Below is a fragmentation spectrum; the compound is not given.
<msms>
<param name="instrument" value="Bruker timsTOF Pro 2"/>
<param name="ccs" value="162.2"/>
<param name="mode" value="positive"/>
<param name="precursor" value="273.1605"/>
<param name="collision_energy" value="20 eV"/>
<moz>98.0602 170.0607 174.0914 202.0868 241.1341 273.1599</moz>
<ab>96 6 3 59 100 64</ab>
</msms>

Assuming [M+H]+, what neutral mass results? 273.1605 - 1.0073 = 272.1532 Da.
How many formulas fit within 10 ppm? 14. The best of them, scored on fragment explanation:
C13H21FN2O3 -1.5 ppm, 74%
C7H22FN6O2P +2.3 ppm, 64%
C16H20N2O2 +2.7 ppm, 100%
C9H17FN8O +8.4 ppm, 78%
Result: C16H20N2O2 explains the most MS/MS signal at +2.7 ppm, RDBE 8.
Diagnostic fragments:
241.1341 C15H17N2O+, loss of methanol (CH4O)
202.0868 C12H12NO2+, loss of pyrrolidine (C4H9N)
174.0914 C11H12NO+, loss of C5H9NO
170.0607 C11H8NO+, loss of C5H13NO
98.0602 C5H8NO+, loss of C11H13NO
Candidate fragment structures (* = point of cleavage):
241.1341 *CCn1c(C(=O)N2CCCC2)cc2ccccc21
202.0868 *C(=O)c1cc2ccccc2n1CCOC
174.0914 *c1cc2ccccc2n1CCOC
170.0607 *CCn1c(C(*)=O)cc2ccccc21
The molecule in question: 1-(2-methoxyethyl)-2-(pyrrolidine-1-carbonyl)-1H-indole (C16H20N2O2), SMILES COCCn1c(C(=O)N2CCCC2)cc2ccccc21.
